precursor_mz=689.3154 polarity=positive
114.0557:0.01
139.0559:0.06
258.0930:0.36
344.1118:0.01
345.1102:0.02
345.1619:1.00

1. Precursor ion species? [2M+H]+
2. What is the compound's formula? C19H21FN2O3
3. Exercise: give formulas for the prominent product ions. 258.0930 C15H13FNO2+; 139.0559 C8H8FO+
4. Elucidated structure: COc1ccc(CNc2ccc(C(=O)N3CCOCC3)cc2)cc1F
5. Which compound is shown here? N-[(3-fluoro-4-methoxyphenyl)methyl]-4-(morpholine-4-carbonyl)aniline
6. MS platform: Bruker timsTOF Pro 2
7. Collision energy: stepped 20/40/60 eV
8. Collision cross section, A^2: 248.6
